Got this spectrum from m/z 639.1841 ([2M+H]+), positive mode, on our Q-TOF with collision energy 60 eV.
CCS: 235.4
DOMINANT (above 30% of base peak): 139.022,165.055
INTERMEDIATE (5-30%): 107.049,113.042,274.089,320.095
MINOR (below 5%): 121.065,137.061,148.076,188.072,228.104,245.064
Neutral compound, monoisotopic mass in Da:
319.0878
Neutral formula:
C16H17NO4S
Peak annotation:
320.095 C16H18NO4S+, 165.055 C9H9O3+, 139.022 C7H7OS+, 113.042 C6H9S+, 107.049 C7H7O+
What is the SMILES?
Cc1scc(C(=O)NCc2cccc(OCC(=O)O)c2)c1C
